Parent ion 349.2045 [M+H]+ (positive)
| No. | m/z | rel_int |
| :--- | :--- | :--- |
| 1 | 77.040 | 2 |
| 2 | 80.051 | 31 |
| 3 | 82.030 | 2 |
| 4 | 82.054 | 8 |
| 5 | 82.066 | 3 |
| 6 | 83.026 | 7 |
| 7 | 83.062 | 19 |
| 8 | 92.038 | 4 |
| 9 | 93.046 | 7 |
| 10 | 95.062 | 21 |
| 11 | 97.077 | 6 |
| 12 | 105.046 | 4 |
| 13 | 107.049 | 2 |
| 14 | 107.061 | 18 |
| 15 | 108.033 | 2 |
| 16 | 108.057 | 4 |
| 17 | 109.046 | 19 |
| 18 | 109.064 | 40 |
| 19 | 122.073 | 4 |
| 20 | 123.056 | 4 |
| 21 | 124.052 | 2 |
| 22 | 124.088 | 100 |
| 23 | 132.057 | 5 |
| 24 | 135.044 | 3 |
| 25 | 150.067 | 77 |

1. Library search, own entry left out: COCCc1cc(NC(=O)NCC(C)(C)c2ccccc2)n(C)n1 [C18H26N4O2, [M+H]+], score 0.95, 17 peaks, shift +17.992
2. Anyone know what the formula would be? C18H25FN4O2
3. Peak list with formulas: 109.046 C7H6F+; 97.077 C5H9N2+; 83.062 C4H7N2+; 82.066 C5H8N+; 82.054 C4H6N2+
4. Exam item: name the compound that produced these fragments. 1-[2-(2-fluorophenyl)-2-methylpropyl]-3-[3-(2-methoxyethyl)-1-methyl-1H-pyrazol-5-yl]urea
5. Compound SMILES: COCCc1cc(NC(=O)NCC(C)(C)c2ccccc2F)n(C)n1
6. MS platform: Bruker timsTOF Pro 2
7. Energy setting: 60 eV
8. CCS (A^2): 187.8
